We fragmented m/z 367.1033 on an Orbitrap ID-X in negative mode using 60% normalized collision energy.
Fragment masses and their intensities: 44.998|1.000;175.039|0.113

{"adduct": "[M+HCOO]-", "candidate_formulas": "C16H18O7 (-0.5 ppm), C17H17ClF2N2 (+0.8 ppm), C11H21F3O5S (-3.4 ppm), C13H10N10O (+3.7 ppm), C15H21F3S2 (+4.4 ppm); 35 CHNOPSFCl formulas within 5 ppm", "formula": "C16H18O7", "fragments": "44.998 CHO2-", "smiles": "Cc1cc(=O)oc2cc(OC3OC(C)C(O)C(O)C3O)ccc12"}
